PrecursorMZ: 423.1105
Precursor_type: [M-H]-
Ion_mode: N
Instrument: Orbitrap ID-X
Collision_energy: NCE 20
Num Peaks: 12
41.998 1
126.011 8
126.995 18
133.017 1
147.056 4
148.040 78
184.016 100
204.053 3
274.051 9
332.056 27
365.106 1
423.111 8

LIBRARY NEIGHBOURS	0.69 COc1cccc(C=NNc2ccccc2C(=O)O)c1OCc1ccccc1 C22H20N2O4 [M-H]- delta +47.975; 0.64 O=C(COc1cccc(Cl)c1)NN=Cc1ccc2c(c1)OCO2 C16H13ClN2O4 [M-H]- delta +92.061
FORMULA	C23H21ClN2O4
SMILES	COc1cccc(C=NNC(=O)COc2ccc(Cl)cc2)c1OCc1ccccc1
